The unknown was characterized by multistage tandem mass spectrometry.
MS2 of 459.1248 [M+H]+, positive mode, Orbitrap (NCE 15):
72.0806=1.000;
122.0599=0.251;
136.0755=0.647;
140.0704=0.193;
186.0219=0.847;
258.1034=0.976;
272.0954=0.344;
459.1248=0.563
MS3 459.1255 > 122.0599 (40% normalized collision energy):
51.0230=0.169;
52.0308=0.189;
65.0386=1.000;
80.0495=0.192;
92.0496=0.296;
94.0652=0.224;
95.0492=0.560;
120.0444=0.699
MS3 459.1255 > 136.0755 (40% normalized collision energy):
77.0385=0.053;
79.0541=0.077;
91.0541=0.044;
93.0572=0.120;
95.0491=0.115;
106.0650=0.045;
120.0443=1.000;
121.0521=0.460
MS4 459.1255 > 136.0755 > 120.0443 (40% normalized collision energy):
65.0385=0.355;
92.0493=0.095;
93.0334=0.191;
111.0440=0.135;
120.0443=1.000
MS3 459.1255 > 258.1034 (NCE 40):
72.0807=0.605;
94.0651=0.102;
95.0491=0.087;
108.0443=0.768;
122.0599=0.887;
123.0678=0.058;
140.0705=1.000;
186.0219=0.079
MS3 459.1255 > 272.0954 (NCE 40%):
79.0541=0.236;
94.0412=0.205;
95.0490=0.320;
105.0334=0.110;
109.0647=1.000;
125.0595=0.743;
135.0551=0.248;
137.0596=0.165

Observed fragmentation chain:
C19H27N2O7S2+ -(C12H19NO6S2)-> C7H8NO+
C19H27N2O7S2+ -(C8H9O4S)-> C11H18N2O3S+
Question: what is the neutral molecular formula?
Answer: C19H26N2O7S2
Question: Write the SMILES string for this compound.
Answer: COc1ccc(OC)c(S(=O)(=O)Nc2cc(S(=O)(=O)N(CC)CC)ccc2OC)c1
